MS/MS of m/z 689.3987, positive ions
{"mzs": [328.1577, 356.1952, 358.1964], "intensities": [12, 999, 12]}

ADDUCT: [2M+Na]+
FORMULA: C18H27N3O3
FRAGMENTS: 356.1952 C18H27N3NaO3+
RDBE: 7
INSTRUMENT: Bruker timsTOF Pro 2
COLLISION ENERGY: 40 eV
CCS: 253.1
